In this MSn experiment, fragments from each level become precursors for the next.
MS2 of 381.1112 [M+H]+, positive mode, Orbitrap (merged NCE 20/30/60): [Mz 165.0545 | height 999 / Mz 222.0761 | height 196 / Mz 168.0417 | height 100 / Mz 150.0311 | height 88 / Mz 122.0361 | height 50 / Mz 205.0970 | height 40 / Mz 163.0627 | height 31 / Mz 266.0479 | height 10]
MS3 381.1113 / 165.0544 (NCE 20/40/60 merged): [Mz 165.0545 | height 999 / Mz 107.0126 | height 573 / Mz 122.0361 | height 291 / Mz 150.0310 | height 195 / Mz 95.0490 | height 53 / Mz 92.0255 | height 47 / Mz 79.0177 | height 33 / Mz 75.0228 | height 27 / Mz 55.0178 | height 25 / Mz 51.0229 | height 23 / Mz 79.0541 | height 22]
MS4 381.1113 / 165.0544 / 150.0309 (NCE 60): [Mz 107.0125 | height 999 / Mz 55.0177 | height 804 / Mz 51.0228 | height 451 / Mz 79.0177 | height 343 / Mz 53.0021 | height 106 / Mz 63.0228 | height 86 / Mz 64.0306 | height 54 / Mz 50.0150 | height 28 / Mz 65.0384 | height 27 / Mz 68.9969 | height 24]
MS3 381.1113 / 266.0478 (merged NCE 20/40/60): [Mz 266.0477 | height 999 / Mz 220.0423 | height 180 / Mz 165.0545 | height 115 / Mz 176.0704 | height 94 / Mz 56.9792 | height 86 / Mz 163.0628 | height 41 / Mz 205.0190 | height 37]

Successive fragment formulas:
C17H21N2O6S+, minus C8H12N2O3S gives C9H9O3+, minus CH3 gives C8H6O3+
C17H21N2O6S+, minus C5H9NO2 gives C12H12NO4S+
1. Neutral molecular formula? C17H20N2O6S
2. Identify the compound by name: methicillin
3. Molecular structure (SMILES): COc1cccc(OC)c1C(=O)NC1C(=O)N2C1SC(C)(C)C2C(=O)O
